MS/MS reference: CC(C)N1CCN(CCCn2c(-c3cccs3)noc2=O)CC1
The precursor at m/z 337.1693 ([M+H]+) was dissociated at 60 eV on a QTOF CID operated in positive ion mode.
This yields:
123.002[999]; 137.018[441]; 95.991[441]
99.092[250]; 110.007[238]; 79.030[183]
84.082[134]; 98.097[106]; 97.076[93]
108.999[75]; 111.092[67]; 127.124[64]
83.061[64]; 84.068[56]; 165.049[54]
70.066[52]; 141.140[48]; 86.097[42]
Ion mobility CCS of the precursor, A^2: 172.2
